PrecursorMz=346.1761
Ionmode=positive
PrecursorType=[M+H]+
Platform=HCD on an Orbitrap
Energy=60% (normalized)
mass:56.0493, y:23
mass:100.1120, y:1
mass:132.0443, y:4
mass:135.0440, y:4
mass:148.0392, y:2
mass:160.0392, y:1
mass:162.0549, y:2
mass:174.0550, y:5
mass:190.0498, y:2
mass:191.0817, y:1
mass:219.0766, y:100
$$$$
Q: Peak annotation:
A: 219.0766 C11H11N2O3+, 174.0550 C10H8NO2+, 135.0440 C8H7O2+, 132.0443 C8H6NO+, 56.0493 C3H6N+
Q: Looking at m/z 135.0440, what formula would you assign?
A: C8H7O2+
Q: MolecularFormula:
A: C18H23N3O4
Q: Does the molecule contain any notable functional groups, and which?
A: amide, urea, benzene ring, piperidine
Q: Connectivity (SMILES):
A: CC1CCN(C(=O)CN2CCN(c3ccc4c(c3)OCO4)C2=O)CC1
